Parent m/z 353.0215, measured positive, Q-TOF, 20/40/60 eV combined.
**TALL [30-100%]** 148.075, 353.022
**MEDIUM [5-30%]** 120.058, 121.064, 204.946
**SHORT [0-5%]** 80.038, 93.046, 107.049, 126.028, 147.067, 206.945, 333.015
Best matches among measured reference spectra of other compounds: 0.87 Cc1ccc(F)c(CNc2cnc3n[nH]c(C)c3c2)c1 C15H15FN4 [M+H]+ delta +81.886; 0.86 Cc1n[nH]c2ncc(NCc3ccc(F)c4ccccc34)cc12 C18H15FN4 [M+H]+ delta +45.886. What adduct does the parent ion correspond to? [M+H]+. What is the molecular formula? C14H11BrF2N4. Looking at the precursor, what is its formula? C14H12BrF2N4+. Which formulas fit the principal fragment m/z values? 333.015 C14H11BrFN4+, 204.946 C7H4BrF2+, 148.075 C7H8N4+, 126.028 C7H4F2+, 120.058 C6H6N3+. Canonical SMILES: Cc1n[nH]c2ncc(NCc3ccc(Br)c(F)c3F)cc12.
